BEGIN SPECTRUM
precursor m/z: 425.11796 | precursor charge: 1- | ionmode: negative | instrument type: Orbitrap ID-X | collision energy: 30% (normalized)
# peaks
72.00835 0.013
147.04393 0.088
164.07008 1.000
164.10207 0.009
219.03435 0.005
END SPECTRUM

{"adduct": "[M-H]-", "formula": "C22H22N2O5S", "groups": "carboxylic acid; amide; methoxy; benzene ring; thiazole", "smiles": "COc1ccc(-c2nc(CC(=O)NC(Cc3ccccc3)C(=O)O)cs2)cc1OC"}
